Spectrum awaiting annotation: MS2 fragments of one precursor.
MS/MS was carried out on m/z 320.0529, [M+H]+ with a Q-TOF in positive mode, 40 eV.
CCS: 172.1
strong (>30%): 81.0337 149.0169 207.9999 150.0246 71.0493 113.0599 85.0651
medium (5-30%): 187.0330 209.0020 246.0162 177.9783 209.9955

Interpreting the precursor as [M+H]+ gives M = 320.0529 - 1.0073, i.e. 319.0456 Da.
Elemental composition C14H13N3O2S2 (+2.2 ppm, RDBE 10), picked from 74 formulas within 10 ppm.
Breaking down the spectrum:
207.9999 C8H6N3S2+, loss of C6H8O2
113.0599 C6H9O2+, loss of C8H5N3S2
85.0651 C5H9O+, loss of C9H5N3OS2
81.0337 C5H5O+, loss of C9H9N3OS2
71.0493 C4H7O+, loss of C10H7N3OS2
Q: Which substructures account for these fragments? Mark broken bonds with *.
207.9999 *Sc1nnc2sc3ccccc3n12
113.0599 *C1CC(C(=O)OC)C1
85.0651 *C(=O)C1CC(*)C1
81.0337 *C(=O)C1CC(*)C1
Formula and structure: C14H13N3O2S2; COC(=O)C1CC(Sc2nnc3sc4ccccc4n23)C1
